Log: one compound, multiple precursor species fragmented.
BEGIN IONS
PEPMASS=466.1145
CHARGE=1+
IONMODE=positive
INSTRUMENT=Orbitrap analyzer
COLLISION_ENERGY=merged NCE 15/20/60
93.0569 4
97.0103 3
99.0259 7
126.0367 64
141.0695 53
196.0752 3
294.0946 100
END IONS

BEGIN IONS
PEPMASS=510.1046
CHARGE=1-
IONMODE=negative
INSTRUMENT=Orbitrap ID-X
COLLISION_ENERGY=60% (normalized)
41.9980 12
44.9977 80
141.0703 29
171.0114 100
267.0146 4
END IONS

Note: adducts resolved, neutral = 465.1072 from 466.1145 as [M+H]+, 465.1064 from 510.1046 as [M+HCOO]-.
1. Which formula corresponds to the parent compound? C25H23NO4S2
2. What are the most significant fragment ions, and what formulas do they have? from the [M+H]+ precursor, 294.0946 C18H16NOS+, 196.0752 C13H10NO+, 141.0695 C11H9+, 126.0367 C6H8NS+, 99.0259 C5H7S+
3. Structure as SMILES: COc1ccc(S(=O)(=O)C(CNC(=O)Cc2cccc3ccccc23)c2cccs2)cc1
